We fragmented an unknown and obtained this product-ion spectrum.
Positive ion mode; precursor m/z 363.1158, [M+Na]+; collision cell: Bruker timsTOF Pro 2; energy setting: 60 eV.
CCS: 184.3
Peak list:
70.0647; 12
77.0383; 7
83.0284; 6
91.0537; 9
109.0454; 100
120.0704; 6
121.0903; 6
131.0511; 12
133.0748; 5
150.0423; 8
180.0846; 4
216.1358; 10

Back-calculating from [M+Na]+, 363.1158 - 22.9892 yields a neutral mass of 340.1266 Da.
Of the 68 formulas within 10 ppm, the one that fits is C16H21FN2O3S (+2.6 ppm, RDBE 7).
Major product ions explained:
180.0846 C10H14NS+, loss of C6H7FNNaO3
109.0454 C7H6F+, loss of C9H15N2NaO3S; fluorobenzyl
91.0537 C7H7+, loss of C9H14FN2NaO3S; benzyl/tropylium
77.0383 C6H5+, loss of C10H16FN2NaO3S; phenyl
70.0647 C4H8N+, loss of C12H13FNNaO3S
Substructures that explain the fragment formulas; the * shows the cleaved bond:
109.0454 *Cc1ccccc1F
91.0537 *Cc1ccccc1*
77.0383 *c1ccccc1*
70.0647 *N(*)CCCC
The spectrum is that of N-butyl-N-[(2-fluorophenyl)methyl]-1-(5-methyl-1,2-oxazol-3-yl)methanesulfonamide, C16H21FN2O3S, SMILES CCCCN(Cc1ccccc1F)S(=O)(=O)Cc1cc(C)on1.
